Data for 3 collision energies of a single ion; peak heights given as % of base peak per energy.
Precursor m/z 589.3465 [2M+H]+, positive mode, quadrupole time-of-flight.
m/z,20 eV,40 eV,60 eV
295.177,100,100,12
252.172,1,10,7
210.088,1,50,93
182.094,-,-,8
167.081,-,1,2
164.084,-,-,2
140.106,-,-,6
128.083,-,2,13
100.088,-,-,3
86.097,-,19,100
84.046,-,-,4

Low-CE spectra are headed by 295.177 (C14H23N4O3+); high-CE spectra are headed by 86.097 (C5H12N+).
Neutral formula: C14H22N4O3. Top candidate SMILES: CC(C)CN1CC(C(=O)N(C)CCc2ncon2)CC1=O. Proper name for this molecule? N-methyl-1-(2-methylpropyl)-N-[2-(1,2,4-oxadiazol-3-yl)ethyl]-5-oxopyrrolidine-3-carboxamide.
